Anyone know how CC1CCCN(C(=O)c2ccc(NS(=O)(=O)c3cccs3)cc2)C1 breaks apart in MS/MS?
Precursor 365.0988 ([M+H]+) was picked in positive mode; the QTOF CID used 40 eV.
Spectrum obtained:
strong (>30%): 218.1421 [C13H18N2O+] 265.9947 [C11H8NO3S2+]
medium (5-30%): 119.0375 [C7H5NO+] 120.0451 [C7H6NO+] 181.9914 [C7H4NO3S+] 267.9914
